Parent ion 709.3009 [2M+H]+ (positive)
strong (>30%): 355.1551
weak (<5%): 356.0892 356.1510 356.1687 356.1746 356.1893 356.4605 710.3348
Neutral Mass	354.1481
Formula	C22H18N4O
Precursor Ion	C44H37N8O2+
Fragments	355.1551 C22H19N4O+
Instrument	Bruker timsTOF Pro 2
Collision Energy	20 eV
Ccs	260.4
